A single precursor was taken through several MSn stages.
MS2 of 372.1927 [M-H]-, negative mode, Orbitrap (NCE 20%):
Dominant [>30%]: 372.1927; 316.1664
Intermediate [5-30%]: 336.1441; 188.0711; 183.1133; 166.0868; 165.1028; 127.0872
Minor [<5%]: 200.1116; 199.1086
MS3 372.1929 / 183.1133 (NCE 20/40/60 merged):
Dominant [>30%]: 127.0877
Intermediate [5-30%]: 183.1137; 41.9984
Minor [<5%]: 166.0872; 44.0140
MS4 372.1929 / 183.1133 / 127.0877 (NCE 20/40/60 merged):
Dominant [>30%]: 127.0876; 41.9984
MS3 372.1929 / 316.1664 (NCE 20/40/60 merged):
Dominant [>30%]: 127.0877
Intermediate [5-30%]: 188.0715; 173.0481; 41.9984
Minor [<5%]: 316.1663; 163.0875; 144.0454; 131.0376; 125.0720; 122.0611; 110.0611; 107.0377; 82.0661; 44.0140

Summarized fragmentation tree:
C20H26N3O4-, minus C11H11NO2 gives C9H15N2O2-, minus C3H4O gives C6H11N2O-
C20H26N3O4-, minus C3H4O gives C17H22N3O3-
So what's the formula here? C20H27N3O4. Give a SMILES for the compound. CCC(=O)N1CCCCC1C(=O)NC1CC(=O)N(c2cccc(OC)c2)C1.
